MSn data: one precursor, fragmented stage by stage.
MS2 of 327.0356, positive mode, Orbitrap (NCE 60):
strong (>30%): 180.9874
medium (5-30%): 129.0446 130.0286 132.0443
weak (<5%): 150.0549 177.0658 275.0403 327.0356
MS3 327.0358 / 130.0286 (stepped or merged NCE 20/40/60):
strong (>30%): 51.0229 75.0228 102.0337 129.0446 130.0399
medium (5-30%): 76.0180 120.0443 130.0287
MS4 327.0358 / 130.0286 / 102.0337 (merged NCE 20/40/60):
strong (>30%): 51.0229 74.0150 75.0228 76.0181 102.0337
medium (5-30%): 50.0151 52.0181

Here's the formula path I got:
C17H12ClN2OS+, minus C9H8ClNS gives C8H4NO+, minus CO gives C7H4N+
adduct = [M+H]+
formula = C17H11ClN2OS
smiles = c1(Cc2csc3ccc(Cl)cc23)nc(=O)c2ccccc2[nH]1
